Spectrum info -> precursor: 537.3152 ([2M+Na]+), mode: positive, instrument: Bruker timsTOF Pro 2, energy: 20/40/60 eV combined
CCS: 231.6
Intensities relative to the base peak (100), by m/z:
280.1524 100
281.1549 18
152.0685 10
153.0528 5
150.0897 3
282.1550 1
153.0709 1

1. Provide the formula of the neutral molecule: C13H23NO4
2. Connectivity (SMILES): CC(C)(NC(=O)COCC1CC1)C(C)(C)C(=O)O
